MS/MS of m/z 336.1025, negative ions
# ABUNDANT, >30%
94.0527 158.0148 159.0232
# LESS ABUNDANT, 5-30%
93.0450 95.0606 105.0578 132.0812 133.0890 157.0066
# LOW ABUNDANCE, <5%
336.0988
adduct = [M-H]-
formula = C15H19N3O4S
fragments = 159.0232 C5H7N2O2S-, 158.0148 C5H6N2O2S-, 157.0066 C5H5N2O2S-
name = 3-[3-(N-methyl-1,5-dimethyl-1H-pyrazole-4-sulfonamido)phenyl]propanoic acid
smiles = Cc1c(S(=O)(=O)N(C)c2cccc(CCC(=O)O)c2)cnn1C
instrument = Bruker timsTOF Pro 2
collision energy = 40 eV
ccs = 180.9
